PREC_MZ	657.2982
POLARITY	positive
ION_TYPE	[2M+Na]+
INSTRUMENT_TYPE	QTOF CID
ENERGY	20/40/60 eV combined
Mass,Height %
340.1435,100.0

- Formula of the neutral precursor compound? C17H20FN3O2
- Top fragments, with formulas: 340.1435 C17H20FN3NaO2+
- Ring/double-bond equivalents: 9
